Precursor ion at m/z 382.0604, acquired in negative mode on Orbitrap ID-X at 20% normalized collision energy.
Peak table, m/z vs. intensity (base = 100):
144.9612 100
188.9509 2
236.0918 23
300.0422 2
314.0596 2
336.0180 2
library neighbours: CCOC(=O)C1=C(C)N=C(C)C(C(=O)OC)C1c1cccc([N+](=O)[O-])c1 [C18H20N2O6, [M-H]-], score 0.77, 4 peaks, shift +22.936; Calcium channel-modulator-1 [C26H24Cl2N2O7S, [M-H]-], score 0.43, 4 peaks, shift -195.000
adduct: [M-H]-
candidate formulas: C11H14N9O3PS (-0.3 ppm), C9H14F5N5O4S (-2.6 ppm), C14H15Cl2N7O2 (+3.3 ppm), C18H19Cl2NO4 (-3.8 ppm); 81 CHNOPSFCl formulas within 5 ppm
formula: C18H19Cl2NO4
smiles: CCOC(=O)C1=C(C)NC(C)=C(C(=O)OC)C1c1cccc(Cl)c1Cl
name: felodipine
